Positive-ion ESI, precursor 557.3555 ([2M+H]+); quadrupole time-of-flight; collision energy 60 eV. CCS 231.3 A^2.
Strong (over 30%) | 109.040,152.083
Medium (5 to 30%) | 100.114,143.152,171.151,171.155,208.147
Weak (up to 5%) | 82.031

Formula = C14H22N4O2
Precursor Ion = C28H45N8O4+
Groups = amide, lactam, piperazine, pyrazole
Smiles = Cc1[nH]ncc1C(=O)N1CCN(CC(C)C)C(=O)C1C
